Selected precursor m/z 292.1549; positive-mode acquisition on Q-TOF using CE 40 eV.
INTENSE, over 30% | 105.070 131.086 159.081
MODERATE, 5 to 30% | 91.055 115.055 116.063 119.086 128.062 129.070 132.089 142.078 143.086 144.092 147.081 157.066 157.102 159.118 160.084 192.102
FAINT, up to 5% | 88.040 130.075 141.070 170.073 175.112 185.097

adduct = [M+H]+
formula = C16H21NO4
smiles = Cc1ccc(C2OCCCC2C(=O)N(C)CC(=O)O)cc1
